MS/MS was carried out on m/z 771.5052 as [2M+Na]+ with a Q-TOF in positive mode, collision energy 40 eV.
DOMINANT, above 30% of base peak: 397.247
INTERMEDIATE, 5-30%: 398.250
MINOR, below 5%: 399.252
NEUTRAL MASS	374.2569
FORMULA	C22H34N2O3
FRAGMENTS	397.247 C22H34N2NaO3+
